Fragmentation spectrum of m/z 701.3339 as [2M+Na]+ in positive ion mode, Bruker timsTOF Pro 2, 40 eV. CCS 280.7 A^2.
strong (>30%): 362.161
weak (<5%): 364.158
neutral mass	339.1714
formula	C17H26ClN3O2
